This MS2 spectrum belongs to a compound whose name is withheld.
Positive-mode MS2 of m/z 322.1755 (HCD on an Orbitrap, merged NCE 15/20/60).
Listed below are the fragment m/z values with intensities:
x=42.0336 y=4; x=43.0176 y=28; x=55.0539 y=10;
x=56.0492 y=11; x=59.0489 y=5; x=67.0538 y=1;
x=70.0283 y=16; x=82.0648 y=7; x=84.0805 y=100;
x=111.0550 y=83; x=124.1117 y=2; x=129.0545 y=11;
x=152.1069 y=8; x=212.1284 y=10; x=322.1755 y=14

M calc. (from [M+H]+): 322.1755 - 1.0073 = 321.1682 Da
Got 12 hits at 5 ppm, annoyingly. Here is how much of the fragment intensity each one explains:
C10H24N7O3P +1.2 ppm, 100%
C16H23N3O4 -2.0 ppm, 100%
C9H20FN9O3 +2.8 ppm, 100%
Tie-break: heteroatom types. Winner C16H23N3O4 (-2.0 ppm, RDBE 7); runner-up C10H24N7O3P needs more element kinds.
Main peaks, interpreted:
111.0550 C5H7N2O+, loss of C11H17NO3
84.0805 C5H10N+, loss of C11H14N2O4; tetrahydropyridinium (piperidine type)
70.0283 C3H4NO+, loss of C13H20N2O3
56.0492 C3H6N+, loss of C13H18N2O4
43.0176 C2H3O+, loss of C14H21N3O3
So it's CC(=O)OC(C)(C)C(=O)N1CCC(Oc2ccnc(C)n2)CC1, which fits C16H23N3O4.
